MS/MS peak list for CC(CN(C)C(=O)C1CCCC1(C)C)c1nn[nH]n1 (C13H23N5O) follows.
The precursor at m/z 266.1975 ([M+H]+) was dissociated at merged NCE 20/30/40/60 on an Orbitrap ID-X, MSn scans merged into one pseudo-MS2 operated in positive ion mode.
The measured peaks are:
# MZ  Int.  label
266.1979  7  C13H24N5O+
142.1085  100  C5H12N5+
125.0958  14  C8H13O+
114.1024  3
97.1009  84  C7H13+
69.0697  5  C5H9+
55.0541  77  C4H7+
53.0385  2  C4H5+
44.0495  49  C2H6N+
